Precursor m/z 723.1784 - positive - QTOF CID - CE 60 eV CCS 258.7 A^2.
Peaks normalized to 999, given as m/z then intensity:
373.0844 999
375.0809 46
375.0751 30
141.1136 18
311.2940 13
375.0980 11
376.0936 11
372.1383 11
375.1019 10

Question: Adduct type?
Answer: [2M+Na]+
Question: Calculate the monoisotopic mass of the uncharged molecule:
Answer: 350.0936
Question: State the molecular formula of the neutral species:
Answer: C16H18N2O5S
Question: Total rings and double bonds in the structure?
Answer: 9
